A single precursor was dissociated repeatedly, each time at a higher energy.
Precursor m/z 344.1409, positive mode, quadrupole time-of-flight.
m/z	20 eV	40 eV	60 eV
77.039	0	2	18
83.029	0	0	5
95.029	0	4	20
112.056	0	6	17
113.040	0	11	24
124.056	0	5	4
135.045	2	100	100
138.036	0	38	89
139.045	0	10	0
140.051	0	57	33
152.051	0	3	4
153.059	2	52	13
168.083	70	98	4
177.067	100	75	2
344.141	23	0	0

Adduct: [M+H]+
Formula: C18H18FN3O3
Smiles: CCOc1cc(F)ccc1NCc1nnc(-c2ccccc2OC)o1
Name: 2-ethoxy-4-fluoro-N-{[5-(2-methoxyphenyl)-1,3,4-oxadiazol-2-yl]methyl}aniline
